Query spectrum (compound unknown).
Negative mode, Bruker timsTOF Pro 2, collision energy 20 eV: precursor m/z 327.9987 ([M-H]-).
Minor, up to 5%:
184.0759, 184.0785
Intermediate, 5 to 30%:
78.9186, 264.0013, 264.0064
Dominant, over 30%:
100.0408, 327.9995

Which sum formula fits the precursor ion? C13H12BrFNO3-. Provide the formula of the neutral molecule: C13H13BrFNO3. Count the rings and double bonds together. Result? 7. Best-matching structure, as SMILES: N(C(=O)CCc1ccc(Br)cc1F)C1(C(=O)O)CC1.
